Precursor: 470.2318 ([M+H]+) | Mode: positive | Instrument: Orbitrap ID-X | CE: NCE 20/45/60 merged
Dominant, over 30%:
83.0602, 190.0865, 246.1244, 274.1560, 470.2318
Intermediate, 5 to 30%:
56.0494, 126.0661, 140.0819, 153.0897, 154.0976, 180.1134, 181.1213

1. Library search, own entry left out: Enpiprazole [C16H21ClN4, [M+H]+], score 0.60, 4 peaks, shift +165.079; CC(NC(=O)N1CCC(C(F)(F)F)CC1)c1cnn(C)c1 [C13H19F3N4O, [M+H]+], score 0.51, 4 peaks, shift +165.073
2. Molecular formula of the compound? C25H32ClN5O2
3. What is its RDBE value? 12
4. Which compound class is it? Piperazines
5. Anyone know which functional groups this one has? tertiary amine; aniline nitrogen; benzene ring; piperazine; aryl chloride
6. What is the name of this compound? nefazodone
7. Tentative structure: CCc1nn(CCCN2CCN(c3cccc(Cl)c3)CC2)c(=O)n1CCOc1ccccc1
